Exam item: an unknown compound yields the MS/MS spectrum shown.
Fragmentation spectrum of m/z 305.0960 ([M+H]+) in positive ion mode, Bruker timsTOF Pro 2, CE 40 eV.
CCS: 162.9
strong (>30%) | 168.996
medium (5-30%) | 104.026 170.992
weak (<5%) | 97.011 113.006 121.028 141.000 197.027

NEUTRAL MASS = 304.0882
PRECURSOR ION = C15H17N2O3S+
FRAGMENTS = 197.027 C9H9O3S+; 168.996 C7H5O3S+; 141.000 C6H5O2S+; 104.026 C7H4O+; 97.011 C5H5S+
FORMULA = C15H16N2O3S
RDBE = 9
GROUPS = amide; benzene ring; pyridine
SMILES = CCS(=O)(=O)c1ccccc1C(=O)N(C)c1ccccn1
